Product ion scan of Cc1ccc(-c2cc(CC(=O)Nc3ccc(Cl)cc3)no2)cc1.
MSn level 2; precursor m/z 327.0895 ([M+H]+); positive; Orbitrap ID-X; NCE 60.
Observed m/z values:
| m/z | rel. int. |
|---|---|
| 155.0600 | 12 |
| 145.0643 | 15 |
| 144.0804 | 51 |
| 143.0726 | 21 |
| 119.0488 | 100 |
| 117.0695 | 95 |
| 115.0540 | 26 |
| 91.0540 | 21 |
